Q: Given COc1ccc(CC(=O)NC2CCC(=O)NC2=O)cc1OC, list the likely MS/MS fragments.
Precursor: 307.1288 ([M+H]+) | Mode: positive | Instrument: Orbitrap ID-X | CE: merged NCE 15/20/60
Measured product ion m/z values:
Ion m/z: 84.0442, 91.0540, 107.0489, 108.0567, 129.0658, 135.0440, 143.0729, 151.0753, 196.0968, 262.1072
rel. int.: 19, 6, 19, 8, 49, 5, 5, 100, 17, 5
